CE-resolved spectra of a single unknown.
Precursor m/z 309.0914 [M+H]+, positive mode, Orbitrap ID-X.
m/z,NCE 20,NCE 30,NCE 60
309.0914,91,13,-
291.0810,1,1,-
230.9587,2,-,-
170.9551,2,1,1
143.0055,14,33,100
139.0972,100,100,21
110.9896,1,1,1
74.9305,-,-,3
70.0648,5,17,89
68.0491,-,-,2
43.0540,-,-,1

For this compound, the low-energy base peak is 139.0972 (C6H11N4+) and the high-energy base peak is 143.0055 (C7H5ClF+).
Fragments: 143.0055 C7H5ClF+; 139.0972 C6H11N4+; 70.0648 C4H8N+
Formula: C14H14ClFN4O
Smiles: O=C(Cc1c(F)cccc1Cl)N1CCC(n2nccn2)C1
